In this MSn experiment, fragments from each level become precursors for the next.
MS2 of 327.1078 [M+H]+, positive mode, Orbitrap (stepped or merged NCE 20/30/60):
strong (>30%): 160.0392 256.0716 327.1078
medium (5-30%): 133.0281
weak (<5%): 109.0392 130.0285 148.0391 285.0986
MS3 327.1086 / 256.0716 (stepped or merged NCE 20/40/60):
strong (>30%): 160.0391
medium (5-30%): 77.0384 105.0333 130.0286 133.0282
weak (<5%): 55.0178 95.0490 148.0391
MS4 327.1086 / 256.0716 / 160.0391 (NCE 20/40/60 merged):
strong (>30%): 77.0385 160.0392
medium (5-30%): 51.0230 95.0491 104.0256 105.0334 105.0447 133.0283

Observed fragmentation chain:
C16H15N4O4+, minus C3H5NO gives C13H10N3O3+, minus C4H4N2O gives C9H6NO2+
Proposed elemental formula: C16H14N4O4. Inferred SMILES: CC(=O)N1CC(c2nc(CN3C(=O)c4ccccc4C3=O)no2)C1. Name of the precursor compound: 2-((5-(1-acetylazetidin-3-yl)-1,2,4-oxadiazol-3-yl)methyl)isoindoline-1,3-dione.
